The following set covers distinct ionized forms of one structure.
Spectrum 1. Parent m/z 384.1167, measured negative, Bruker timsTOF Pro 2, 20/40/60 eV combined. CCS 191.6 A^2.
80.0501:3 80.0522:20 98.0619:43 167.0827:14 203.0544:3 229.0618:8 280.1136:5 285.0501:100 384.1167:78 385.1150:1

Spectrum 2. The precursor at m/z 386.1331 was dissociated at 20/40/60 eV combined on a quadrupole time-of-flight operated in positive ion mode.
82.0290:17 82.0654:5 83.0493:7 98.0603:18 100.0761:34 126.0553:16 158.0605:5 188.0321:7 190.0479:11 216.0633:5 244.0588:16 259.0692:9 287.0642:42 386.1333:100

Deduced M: 385.1240 from 384.1167 as [M-H]-, 385.1258 from 386.1331 as [M+H]+.
{"formula": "C17H18F3N3O4", "fragments": "from the [M+H]+ precursor, 287.0642 C12H10F3N2O3+, 244.0588 C11H9F3NO2+, 100.0761 C5H10NO+, 98.0603 C5H8NO+, 82.0290 C4H4NO+", "smiles": "O=C1C(NC(=O)N2CC3CC2CO3)CCN1c1cccc(OC(F)(F)F)c1"}
